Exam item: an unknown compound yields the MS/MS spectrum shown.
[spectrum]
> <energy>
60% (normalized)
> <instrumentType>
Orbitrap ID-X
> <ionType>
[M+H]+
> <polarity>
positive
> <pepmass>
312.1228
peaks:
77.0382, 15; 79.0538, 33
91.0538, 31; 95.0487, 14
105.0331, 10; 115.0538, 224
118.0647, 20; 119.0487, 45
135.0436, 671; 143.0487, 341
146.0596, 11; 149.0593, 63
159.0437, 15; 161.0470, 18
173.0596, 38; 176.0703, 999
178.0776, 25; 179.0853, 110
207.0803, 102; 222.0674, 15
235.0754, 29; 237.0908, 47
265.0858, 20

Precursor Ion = C18H18NO4+
Fragments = 179.0853 C14H11+; 176.0703 C10H10NO2+; 143.0487 C10H7O+; 135.0436 C8H7O2+; 115.0538 C9H7+
Diagnostic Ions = 135.0436 = methylenedioxybenzyl or methoxybenzoyl; 91.0538 = benzyl/tropylium
Formula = C18H17NO4
Smiles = c1cc2c(cc1CC1NCCc3cc4c(cc31)OCO4)OCO2
